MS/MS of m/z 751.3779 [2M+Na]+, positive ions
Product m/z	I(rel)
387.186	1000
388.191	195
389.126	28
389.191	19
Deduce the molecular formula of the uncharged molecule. C20H26F2N2O2. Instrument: Bruker timsTOF Pro 2. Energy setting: 40 eV. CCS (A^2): 253.9.
